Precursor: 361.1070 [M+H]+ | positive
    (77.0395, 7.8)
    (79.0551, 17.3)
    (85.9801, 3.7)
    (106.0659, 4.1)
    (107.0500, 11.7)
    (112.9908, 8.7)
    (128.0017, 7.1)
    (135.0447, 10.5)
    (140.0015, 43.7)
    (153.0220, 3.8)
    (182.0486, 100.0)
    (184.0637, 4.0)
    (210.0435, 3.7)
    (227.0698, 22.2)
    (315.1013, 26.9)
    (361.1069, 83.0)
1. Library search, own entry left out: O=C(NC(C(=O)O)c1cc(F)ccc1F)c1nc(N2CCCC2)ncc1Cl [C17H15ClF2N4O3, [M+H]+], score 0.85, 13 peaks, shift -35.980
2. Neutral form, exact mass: 360.0989
3. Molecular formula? C17H17ClN4O3
4. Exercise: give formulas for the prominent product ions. 315.1013 C16H16ClN4O+, 182.0486 C8H9ClN3+, 140.0015 C5H3ClN3+
5. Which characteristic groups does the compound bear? carboxylic acid; amide; benzene ring; pyrrolidine; pyrimidine; aryl chloride
6. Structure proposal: c1cccc(C(NC(=O)c2nc(N3CCCC3)ncc2Cl)C(=O)O)c1
7. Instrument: Bruker timsTOF Pro 2
8. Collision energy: 20/40/60 eV combined
9. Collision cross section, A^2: 187.5
